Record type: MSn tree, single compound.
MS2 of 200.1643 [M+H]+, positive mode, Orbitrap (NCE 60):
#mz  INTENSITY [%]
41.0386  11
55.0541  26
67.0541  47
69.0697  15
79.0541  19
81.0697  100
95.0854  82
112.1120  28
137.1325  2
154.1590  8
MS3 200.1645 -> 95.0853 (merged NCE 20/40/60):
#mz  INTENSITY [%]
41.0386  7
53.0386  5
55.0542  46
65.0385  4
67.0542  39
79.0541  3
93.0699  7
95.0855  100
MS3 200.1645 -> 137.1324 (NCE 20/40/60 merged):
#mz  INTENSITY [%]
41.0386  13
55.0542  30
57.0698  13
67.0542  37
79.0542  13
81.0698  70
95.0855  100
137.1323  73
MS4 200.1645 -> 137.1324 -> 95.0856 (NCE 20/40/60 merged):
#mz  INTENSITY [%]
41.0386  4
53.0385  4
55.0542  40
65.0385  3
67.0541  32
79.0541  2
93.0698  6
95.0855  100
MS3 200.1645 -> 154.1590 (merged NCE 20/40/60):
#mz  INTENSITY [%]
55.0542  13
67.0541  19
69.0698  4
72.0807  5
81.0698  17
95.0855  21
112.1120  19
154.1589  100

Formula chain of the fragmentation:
C11H22NO2+ -(C4H11NO2)-> C7H11+
C11H22NO2+ -(CH5NO2)-> C10H17+ -(C3H6)-> C7H11+
C11H22NO2+ -(CH2O2)-> C10H20N+
MolecularFormula:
C11H21NO2
Write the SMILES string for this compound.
CC1CCC(C(C)C)C(N)(C(=O)O)C1
